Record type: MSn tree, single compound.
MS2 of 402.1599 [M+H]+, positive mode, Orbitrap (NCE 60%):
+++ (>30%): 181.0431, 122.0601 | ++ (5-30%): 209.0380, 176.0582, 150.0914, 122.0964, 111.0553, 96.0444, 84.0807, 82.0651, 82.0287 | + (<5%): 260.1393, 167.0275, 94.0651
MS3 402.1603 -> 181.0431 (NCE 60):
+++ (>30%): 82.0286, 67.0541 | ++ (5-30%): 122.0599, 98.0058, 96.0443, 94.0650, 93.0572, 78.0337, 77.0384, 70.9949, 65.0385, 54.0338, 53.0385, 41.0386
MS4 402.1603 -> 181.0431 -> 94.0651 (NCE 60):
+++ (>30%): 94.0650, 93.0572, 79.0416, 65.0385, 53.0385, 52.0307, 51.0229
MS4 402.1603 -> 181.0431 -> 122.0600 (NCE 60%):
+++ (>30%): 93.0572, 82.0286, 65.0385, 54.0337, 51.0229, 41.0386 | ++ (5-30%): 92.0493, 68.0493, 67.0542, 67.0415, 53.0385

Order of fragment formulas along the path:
C19H24N5O3S+ -(C11H15N3O2)-> C8H9N2OS+ -(C2HNOS)-> C6H8N+
C19H24N5O3S+ -(C11H15N3O2)-> C8H9N2OS+ -(CHNS)-> C7H8NO+
What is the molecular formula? C19H23N5O3S
What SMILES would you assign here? Cc1ccc(OCC2CCN(C(=O)CC3CSc4ncc(C)c(=O)n43)C2)nn1
